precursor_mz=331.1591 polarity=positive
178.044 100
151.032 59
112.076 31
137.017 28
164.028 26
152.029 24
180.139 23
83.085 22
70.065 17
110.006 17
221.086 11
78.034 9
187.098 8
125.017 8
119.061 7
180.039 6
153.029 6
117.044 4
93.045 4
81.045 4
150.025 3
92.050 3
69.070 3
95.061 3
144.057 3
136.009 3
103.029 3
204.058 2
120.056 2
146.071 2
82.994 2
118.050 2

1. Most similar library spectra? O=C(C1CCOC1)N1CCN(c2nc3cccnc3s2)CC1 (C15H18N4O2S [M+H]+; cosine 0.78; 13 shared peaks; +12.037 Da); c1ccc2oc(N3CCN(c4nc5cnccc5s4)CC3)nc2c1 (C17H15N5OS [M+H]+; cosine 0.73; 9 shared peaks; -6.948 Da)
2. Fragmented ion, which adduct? [M+H]+
3. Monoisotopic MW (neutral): 330.1514
4. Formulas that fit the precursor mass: C9H24ClFN8S (+0.3 ppm), C11H21F3N4O4 (+1.0 ppm), C17H22N4OS (+1.2 ppm); 47 CHNOPSFCl formulas within 10 ppm
5. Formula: C17H22N4OS
6. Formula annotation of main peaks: 180.139 C11H18NO+, 178.044 C8H8N3S+, 164.028 C7H6N3S+, 152.029 C6H6N3S+, 137.017 C6H5N2S+, 112.076 C6H10NO+, 83.085 C6H11+, 70.065 C4H8N+
7. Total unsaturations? 9
8. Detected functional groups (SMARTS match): amide, pyridine, piperazine, thiazole
9. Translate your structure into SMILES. O=C(CC1CCCC1)N1CCN(c2nc3cccnc3s2)CC1
10. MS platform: Bruker timsTOF Pro 2
11. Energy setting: 60 eV
12. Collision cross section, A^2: 188.6
